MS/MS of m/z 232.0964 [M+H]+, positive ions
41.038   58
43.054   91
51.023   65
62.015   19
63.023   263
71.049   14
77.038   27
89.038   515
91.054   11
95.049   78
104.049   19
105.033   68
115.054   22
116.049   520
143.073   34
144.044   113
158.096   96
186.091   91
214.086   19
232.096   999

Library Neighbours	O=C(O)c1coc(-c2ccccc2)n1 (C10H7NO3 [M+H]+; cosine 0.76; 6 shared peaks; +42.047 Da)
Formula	C13H13NO3
Precursor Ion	C13H14NO3+
Fragments	158.096 C11H12N+, 144.044 C9H6NO+, 116.049 C8H6N+
Diagnostic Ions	77.038 = phenyl
Groups	carboxylic acid; benzene ring
Smiles	CC(C)c1oc(-c2ccccc2)nc1C(=O)O
Name	2-phenyl-5-(propan-2-yl)-1,3-oxazole-4-carboxylic acid
Instrument	Orbitrap ID-X, MSn scans merged into one pseudo-MS2
Collision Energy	NCE 20/40/45/60 merged
